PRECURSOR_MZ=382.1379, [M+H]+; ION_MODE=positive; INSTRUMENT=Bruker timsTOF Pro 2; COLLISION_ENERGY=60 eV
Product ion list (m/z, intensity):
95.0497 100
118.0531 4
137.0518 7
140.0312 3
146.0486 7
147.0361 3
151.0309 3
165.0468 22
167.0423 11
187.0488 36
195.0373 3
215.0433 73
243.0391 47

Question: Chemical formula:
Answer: C18H18F3N3O3
Question: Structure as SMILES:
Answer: CCN(Cc1occc1C)C(=O)c1ccc2c(c1)[nH]c(=O)n2CC(F)(F)F
